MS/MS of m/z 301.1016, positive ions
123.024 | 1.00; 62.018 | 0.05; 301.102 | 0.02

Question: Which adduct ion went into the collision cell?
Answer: [M+H]+
Question: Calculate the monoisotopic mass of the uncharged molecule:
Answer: 300.0944
Question: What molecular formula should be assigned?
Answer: C13H17FN2O3S
Question: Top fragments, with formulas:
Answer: 123.024 C7H4FO+
Question: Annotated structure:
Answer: CCS(=O)(=O)NC1CCN(C(=O)c2ccc(F)cc2)C1
Question: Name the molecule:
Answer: N-[1-(4-FLUOROBENZOYL)PYRROLIDIN-3-YL]ETHANE-1-SULFONAMIDE
Question: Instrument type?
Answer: Orbitrap ID-X
Question: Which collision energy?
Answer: NCE 30%
